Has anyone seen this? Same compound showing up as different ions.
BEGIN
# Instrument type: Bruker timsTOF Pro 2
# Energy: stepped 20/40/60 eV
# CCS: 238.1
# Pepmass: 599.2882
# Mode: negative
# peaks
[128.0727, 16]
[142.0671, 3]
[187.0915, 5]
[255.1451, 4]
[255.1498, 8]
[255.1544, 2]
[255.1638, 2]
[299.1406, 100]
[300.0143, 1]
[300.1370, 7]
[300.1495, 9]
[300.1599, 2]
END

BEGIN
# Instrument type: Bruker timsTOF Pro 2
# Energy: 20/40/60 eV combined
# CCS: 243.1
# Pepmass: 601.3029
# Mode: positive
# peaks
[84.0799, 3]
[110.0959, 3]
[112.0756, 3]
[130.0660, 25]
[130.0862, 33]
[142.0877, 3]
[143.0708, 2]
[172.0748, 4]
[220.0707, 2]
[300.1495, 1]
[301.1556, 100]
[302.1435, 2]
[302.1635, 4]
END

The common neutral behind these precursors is 300.1477 from 599.2882 as [2M-H]-, 300.1478 from 601.3029 as [2M+H]+.
Formula: C17H20N2O3
Fragments: from the [2M+H]+ precursor, 301.1556 C17H21N2O3+; 172.0748 C11H10NO+; 130.0862 C6H12NO2+; 130.0660 C9H8N+; 84.0799 C5H10N+
Smiles: CC1(C(=O)O)CCN(C(=O)CCc2ccc3[nH]ccc3c2)C1
Name: 1-[3-(1H-indol-5-yl)propanoyl]-3-methylpyrrolidine-3-carboxylic acid
